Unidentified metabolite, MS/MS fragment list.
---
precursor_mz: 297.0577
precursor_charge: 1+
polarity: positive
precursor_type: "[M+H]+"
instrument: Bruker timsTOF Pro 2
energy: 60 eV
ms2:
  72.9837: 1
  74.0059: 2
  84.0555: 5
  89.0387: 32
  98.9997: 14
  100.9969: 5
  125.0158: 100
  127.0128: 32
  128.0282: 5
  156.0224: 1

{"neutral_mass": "296.0499", "formula": "C12H13ClN4OS", "groups": "amide; thioether; benzene ring; aryl chloride", "smiles": "n1(C)cnnc1SCC(=O)NCc1ccc(Cl)cc1", "name": "N-[(4-chlorophenyl)methyl]-2-[(4-methyl-4H-1,2,4-triazol-3-yl)sulfanyl]acetamide"}
